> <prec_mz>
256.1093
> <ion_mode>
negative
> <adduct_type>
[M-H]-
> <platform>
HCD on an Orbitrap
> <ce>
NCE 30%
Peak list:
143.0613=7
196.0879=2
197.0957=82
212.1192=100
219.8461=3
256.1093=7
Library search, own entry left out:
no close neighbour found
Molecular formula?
C14H15N3O2
Proposed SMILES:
Cn1nc(C2CC2)c2c(C(=O)O)cc(C3CC3)nc21
